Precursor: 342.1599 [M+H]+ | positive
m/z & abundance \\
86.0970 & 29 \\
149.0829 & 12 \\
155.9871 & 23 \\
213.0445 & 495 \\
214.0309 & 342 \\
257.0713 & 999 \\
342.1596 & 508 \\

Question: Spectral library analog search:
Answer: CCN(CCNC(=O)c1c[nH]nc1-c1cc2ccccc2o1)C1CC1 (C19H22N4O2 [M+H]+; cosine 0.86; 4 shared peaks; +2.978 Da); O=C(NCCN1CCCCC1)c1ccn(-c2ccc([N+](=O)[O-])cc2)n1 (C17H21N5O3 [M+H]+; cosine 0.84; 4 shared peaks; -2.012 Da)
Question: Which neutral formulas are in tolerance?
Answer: C14H23N5O3S (+1.4 ppm), C14H21ClFN7 (-1.4 ppm), C13H26Cl2FN5 (-6.8 ppm); 44 CHNOPSFCl formulas within 10 ppm
Question: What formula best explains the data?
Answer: C14H23N5O3S
Question: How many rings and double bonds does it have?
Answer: 6
Question: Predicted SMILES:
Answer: CN1CCN(C(=O)c2cc3n(n2)CCN(C)S3(=O)=O)C(C)(C)C1
Question: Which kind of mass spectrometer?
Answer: Bruker timsTOF Pro 2
Question: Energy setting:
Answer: 20/40/60 eV combined
Question: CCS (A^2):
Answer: 186.7
